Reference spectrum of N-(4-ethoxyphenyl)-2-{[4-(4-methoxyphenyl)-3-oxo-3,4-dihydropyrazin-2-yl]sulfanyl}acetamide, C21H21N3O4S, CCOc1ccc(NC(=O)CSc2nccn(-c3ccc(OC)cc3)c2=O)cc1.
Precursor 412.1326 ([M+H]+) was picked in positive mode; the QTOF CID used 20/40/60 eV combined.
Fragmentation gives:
275.0489  100
247.0537  83
187.0868  24
172.0635  21
156.0685  14
160.0741  7
219.0587  7
144.0683  7
277.0466  7
249.0534  6
186.0787  6
133.0650  5
Ion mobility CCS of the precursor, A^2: 207.8
